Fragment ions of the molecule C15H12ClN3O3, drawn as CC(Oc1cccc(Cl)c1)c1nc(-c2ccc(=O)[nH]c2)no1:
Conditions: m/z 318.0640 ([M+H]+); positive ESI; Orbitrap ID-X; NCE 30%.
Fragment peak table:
- Tall [>30%]: 191.0688 [C9H9N3O2+]
- Medium [5-30%]: 318.0651 [C15H13ClN3O3+]	121.0393	190.0611 [C9H8N3O2+]
